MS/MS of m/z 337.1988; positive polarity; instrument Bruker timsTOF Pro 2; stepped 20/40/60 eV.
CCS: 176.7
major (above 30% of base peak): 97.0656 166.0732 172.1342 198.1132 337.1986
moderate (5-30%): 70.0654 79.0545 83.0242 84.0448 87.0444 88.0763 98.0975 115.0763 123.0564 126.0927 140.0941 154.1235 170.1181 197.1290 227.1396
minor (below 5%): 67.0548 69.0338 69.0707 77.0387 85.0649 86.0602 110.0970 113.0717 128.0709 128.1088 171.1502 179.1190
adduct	[M+H]+
candidate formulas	C15H24N6O3 (+1.6 ppm), C20H26F2O2 (+4.3 ppm), C10H22F2N10O (-9.2 ppm); 29 CHNOPSFCl formulas within 10 ppm
formula	C15H24N6O3
precursor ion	C15H25N6O3+
fragments	198.1132 C10H16NO3+; 172.1342 C9H18NO2+; 166.0732 C6H8N5O+; 97.0656 C6H9O+; 88.0763 C4H10NO+
rdbe	7
smiles	O=C(NCc1nnnn1C1CC1)N1CC(C)OC2(CCCOC2)C1
